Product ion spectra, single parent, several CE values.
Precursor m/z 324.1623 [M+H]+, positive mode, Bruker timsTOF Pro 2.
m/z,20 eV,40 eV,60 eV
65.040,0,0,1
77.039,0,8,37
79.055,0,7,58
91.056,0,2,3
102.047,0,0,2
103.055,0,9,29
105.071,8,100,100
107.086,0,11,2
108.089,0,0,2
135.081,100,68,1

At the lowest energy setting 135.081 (C9H11O+) is the base peak; at the highest, 105.071 (C8H9+) is.
FORMULA: C17H25NO3S
SMILES: COc1ccc(C)cc1CS(=O)C(C)C(=O)NC1CCCC1
